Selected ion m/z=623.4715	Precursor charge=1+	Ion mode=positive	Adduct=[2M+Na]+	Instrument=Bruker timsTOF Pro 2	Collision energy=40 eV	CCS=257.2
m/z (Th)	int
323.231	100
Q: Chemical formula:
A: C16H32N2O3
Q: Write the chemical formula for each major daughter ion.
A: 323.231 C16H32N2NaO3+
